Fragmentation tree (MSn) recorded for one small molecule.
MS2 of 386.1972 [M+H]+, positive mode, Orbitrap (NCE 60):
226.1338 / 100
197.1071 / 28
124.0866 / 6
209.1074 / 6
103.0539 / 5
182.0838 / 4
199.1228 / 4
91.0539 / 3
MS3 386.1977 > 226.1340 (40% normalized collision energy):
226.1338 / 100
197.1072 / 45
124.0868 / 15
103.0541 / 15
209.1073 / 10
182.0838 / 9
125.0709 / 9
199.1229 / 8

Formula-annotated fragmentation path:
C23H24N5O+ -(C9H8N2O)-> C14H16N3+
Question: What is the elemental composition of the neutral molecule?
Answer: C23H23N5O
Question: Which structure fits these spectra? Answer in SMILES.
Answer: Cc1cc(C)nc(NC(Cc2ccccc2)C(=O)Nc2cccc3[nH]ccc23)n1
